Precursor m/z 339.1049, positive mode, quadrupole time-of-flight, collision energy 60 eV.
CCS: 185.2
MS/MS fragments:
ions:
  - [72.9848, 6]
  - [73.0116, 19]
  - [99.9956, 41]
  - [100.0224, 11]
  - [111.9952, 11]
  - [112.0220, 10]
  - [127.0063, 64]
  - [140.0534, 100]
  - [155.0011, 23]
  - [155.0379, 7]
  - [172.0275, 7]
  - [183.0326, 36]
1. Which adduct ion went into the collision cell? [M+H]+
2. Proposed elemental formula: C15H19ClN4OS
3. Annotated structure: CCNc1ncc(C(=O)NC(C)(C)c2nc(C)cs2)cc1Cl
